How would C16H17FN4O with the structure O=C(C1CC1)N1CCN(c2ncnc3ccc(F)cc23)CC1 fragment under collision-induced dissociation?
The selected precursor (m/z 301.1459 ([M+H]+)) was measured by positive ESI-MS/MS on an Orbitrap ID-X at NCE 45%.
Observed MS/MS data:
m/z  intensidad  asignación
56.0493  7.3  C3H6N+
67.0540  4.0
69.0332  37.6  C4H5O+
70.0649  14.3  C4H8N+
71.0601  11.4
95.0489  3.5  C6H7O+
96.0806  5.4  C6H10N+
138.0911  100.0  C8H12NO+
163.0664  9.0
190.0773  78.6  C10H9FN3+
233.1198  61.3  C12H14FN4+
301.1462  10.1  C16H18FN4O+
